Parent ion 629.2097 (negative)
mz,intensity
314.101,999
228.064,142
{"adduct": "[2M-H]-", "formula": "C15H16F3NO3", "precursor_ion": "C30H31F6N2O6-", "fragments": "314.101 C15H15F3NO3-, 228.064 C11H9F3NO-", "groups": "carboxylic acid, amide, benzene ring, trifluoromethyl", "smiles": "CC(CNC(=O)C1CC1c1ccc(C(F)(F)F)cc1)C(=O)O", "instrument": "Bruker timsTOF Pro 2", "collision_energy": "20/40/60 eV combined", "ccs": "227.3"}
